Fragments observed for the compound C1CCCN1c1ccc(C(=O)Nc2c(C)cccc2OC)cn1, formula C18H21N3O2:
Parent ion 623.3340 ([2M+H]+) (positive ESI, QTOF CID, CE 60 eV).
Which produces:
mz_values = [175.0874,280.1467,312.1713]
intensity_values = [9,4,100]
Ion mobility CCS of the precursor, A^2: 253.4
